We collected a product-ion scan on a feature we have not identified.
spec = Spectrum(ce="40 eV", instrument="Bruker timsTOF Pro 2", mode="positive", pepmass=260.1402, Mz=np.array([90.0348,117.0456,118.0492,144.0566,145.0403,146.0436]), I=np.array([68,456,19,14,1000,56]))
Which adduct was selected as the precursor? [M+H]+. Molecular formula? C14H17N3O2. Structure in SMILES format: O=C(NCC(O)C1CCC1)c1cc2cccnc2[nH]1.
